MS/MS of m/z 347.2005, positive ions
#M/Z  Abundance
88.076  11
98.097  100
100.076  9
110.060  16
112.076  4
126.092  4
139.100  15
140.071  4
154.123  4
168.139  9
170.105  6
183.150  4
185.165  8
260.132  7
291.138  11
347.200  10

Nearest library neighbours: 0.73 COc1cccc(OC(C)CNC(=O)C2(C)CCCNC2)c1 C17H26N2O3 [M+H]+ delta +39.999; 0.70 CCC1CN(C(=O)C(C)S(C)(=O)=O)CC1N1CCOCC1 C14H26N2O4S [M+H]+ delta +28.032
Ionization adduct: [M+H]+
Neutral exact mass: 346.1926
Which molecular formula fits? C16H30N2O4S
Neutral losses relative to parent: C4H8 (butene) to 291.138
Groups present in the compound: amide; sulfone; tertiary amine; morpholine; pyrrolidine
Which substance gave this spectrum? 1-[3-ethyl-4-(morpholin-4-yl)pyrrolidin-1-yl]-2-(2-methylpropanesulfonyl)ethan-1-one
Any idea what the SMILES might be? CCC1CN(C(=O)CS(=O)(=O)CC(C)C)CC1N1CCOCC1
MS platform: Bruker timsTOF Pro 2
Collision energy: 40 eV
Collision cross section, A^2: 176.8
